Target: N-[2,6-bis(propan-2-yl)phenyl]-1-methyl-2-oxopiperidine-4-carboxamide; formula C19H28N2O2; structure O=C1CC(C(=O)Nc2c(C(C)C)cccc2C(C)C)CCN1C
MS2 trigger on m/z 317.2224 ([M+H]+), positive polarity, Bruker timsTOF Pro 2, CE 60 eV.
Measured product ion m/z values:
-----
82.065	17 C5H8N+,
84.081	98 C5H10N+,
91.055	23 C7H7+,
94.066	100 C6H8N+,
96.045	33 C5H6NO+,
112.076	93 C6H10NO+,
120.081	26,
122.060	24 C7H8NO+,
130.066	16 C9H8N+,
140.071	29 C7H10NO2+,
143.073	15 C10H9N+,
144.081	32 C10H10N+,
156.081	19 C11H10N+,
162.128	19 C11H16N+,
168.081	26 C12H10N+,
170.097	23 C12H12N+,
182.096	29 C13H12N+,
183.104	14 C13H13N+,
184.112	18 C13H14N+,
196.112	15 C14H14N+
-----
CCS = 181.5
